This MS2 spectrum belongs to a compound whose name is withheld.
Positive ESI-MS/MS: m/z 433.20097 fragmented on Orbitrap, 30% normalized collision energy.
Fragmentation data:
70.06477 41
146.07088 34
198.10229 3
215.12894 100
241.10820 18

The [M+H]+ assignment implies a neutral mass of 433.20097 - 1.0073 = 432.1937 Da.
Formula: C20H28N6O3S, -1.5 ppm, RDBE 10 (one of 78 candidates at 5 ppm).
Here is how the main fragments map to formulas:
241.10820 C13H13N4O+, loss of C7H16N2O2S
215.12894 C12H15N4+, loss of C8H14N2O3S
198.10229 C12H12N3+, loss of C8H17N3O3S
146.07088 C8H8N3+, loss of C12H21N3O3S
70.06477 C4H8N+, loss of C16H21N5O3S; pyrrolinium (proline/pyrrolidine immonium)
The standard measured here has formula C20H28N6O3S and structure CCS(=O)(=O)N1CCC(NC(=O)N2CCCC2c2nc(-c3ccccc3)n[nH]2)CC1.
